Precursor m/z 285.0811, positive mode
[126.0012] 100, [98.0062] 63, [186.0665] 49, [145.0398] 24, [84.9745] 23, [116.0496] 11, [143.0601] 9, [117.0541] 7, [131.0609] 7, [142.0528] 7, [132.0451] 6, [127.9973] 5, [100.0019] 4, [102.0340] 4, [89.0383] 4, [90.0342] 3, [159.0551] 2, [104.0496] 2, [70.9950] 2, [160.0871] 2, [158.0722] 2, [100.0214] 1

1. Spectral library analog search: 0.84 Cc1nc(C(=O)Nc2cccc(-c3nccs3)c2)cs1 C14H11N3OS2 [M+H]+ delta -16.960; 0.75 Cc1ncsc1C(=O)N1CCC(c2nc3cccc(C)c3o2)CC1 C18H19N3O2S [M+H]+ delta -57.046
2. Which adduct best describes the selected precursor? [M+H]+
3. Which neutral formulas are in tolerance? C15H18Cl2O (+1.2 ppm), C14H12N4OS (+2.3 ppm), C12H19Cl2FO2 (-2.8 ppm), C8H15Cl2FN6 (+6.7 ppm), C8H12ClF3N6 (-9.1 ppm); 39 CHNOPSFCl formulas within 10 ppm
4. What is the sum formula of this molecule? C14H12N4OS
5. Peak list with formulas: 186.0665 C10H8N3O+, 143.0601 C9H7N2+, 142.0528 C9H6N2+, 126.0012 C5H4NOS+, 102.0340 C7H4N+, 98.0062 C4H4NS+, 90.0342 C6H4N+
6. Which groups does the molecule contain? amide; benzene ring; imidazole; thiazole
7. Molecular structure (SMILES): s1cc(C(=O)Nc2cccc(-c3ncc[nH]3)c2)nc1C
8. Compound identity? N-[3-(1H-imidazol-2-yl)phenyl]-2-methyl-1,3-thiazole-4-carboxamide
9. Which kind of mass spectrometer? Bruker timsTOF Pro 2
10. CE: 60 eV
11. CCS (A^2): 171.6
